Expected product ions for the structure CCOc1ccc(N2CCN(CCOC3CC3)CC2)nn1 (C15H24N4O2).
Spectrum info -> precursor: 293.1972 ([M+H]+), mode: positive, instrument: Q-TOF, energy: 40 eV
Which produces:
# dominant (> 30 %)
138.067	164.082
# intermediate (5–30 %)
166.098	192.114
# minor (≤ 5 %)
80.014	97.040	136.052
CCS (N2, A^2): 172.9
